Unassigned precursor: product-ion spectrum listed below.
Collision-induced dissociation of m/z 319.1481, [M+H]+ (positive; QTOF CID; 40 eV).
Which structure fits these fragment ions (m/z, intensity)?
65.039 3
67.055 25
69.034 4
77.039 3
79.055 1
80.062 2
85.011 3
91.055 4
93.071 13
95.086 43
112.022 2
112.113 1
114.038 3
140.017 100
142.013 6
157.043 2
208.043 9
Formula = C17H22N2O2S
Smiles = Cc1cc(NC(=O)C2CC2)sc1C(=O)NC(C1CC1)C1CC1
